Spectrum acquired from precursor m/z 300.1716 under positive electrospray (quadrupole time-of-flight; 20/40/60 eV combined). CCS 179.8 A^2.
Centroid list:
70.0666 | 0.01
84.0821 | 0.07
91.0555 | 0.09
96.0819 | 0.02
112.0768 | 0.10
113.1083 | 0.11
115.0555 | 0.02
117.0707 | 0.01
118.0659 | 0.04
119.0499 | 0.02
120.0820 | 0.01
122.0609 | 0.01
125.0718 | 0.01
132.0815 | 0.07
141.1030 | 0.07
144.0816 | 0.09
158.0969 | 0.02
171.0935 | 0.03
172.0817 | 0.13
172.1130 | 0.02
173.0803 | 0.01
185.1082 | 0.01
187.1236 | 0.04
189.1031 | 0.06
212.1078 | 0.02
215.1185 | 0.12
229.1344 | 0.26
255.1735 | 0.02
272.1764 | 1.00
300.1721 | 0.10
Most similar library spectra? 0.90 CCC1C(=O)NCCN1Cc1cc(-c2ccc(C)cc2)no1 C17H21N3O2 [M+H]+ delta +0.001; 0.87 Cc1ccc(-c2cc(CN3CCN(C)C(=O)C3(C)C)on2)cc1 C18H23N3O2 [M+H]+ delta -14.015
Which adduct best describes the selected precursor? [M+H]+
What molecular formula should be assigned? C17H21N3O2
PRECURSOR_FORMULA: C17H22N3O2+
Inferred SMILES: Cc1ccc(-c2cc(CN3CCNC(=O)C3(C)C)on2)cc1
